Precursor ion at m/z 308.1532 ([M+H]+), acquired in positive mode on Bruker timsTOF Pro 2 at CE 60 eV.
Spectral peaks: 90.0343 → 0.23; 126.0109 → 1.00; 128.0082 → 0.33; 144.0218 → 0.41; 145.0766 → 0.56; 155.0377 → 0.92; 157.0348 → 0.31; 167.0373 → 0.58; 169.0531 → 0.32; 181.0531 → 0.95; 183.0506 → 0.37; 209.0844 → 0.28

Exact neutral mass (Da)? 307.1451. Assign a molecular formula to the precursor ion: C16H23ClN3O+. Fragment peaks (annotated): 181.0531 C9H10ClN2+; 155.0377 C7H8ClN2+; 126.0109 C6H5ClN+. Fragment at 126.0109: C6H5ClN+. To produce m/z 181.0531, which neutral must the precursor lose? C7H13NO. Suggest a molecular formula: C16H22ClN3O. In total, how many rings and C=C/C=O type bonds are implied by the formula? 7. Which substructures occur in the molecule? amide; pyridine; piperidine; aryl chloride. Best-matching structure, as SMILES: Cc1ccnc(N2CCCC(C(=O)NCC3CC3)C2)c1Cl. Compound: 1-(3-chloro-4-methylpyridin-2-yl)-N-(cyclopropylmethyl)piperidine-3-carboxamide.
